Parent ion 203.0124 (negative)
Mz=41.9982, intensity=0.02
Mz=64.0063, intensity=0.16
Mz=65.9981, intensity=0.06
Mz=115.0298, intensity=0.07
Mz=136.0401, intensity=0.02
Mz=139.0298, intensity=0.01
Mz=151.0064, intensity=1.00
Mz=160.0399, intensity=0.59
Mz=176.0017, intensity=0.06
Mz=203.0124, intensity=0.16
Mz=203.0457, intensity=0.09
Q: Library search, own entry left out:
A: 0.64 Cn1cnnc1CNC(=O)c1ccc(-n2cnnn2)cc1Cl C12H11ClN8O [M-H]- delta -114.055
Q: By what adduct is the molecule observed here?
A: [M-H]-
Q: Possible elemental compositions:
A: C4H10F2N2OS2 (-2.9 ppm), C9H5ClN4 (-2.9 ppm), C12H3F3 (+4.9 ppm); 10 CHNOPSFCl formulas within 5 ppm
Q: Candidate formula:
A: C9H5ClN4
Q: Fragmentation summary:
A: 176.0017 C8H3ClN3-, 151.0064 C7H4ClN2-, 115.0298 C7H3N2-
Q: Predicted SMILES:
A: N#CC(C#N)=NNc1cccc(Cl)c1
Q: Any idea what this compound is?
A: cccp
Q: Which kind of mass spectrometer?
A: Orbitrap ID-X
Q: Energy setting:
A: NCE 30%
